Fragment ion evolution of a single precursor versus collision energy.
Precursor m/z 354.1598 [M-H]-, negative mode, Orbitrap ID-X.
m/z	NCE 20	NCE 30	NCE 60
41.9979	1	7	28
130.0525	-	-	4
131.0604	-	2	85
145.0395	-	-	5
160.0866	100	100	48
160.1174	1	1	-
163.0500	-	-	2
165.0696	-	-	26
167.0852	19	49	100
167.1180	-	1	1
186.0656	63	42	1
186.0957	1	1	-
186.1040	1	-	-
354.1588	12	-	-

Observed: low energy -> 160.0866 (C9H10N3-) base peak; high energy -> 167.0852 (C13H11-) base peak.
1. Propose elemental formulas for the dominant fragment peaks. 186.0656 C10H8N3O-; 167.0852 C13H11-; 165.0696 C13H9-; 160.0866 C9H10N3-; 131.0604 C8H7N2-; 41.9979 CNO-
2. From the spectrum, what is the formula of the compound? C23H21N3O
3. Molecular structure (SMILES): O=C(NCCc1nc2ccccc2[nH]1)C(c1ccccc1)c1ccccc1
